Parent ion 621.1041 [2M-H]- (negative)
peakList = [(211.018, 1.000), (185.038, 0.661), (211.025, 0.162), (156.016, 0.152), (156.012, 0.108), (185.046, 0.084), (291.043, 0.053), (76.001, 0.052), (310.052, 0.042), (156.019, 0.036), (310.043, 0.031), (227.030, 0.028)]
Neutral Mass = 311.0551
Formula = C10H12F3N3O3S
Fragments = 76.001 C2F2N-
Rdbe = 5
Smiles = NS(=O)(=O)c1ccc(CNC(=O)NCC(F)(F)F)cc1
Instrument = Bruker timsTOF Pro 2
Collision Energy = 60 eV
Ccs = 224.2
